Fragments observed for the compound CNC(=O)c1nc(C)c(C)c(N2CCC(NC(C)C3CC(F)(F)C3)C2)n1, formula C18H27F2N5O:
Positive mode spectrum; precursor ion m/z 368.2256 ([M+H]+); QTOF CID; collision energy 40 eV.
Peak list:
163.0983   0.55
174.1031   0.42
205.1093   0.47
215.1299   0.22
233.1402   1.00
250.1670   0.43
340.1949   0.26
368.2265   0.36
Collision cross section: 185.9
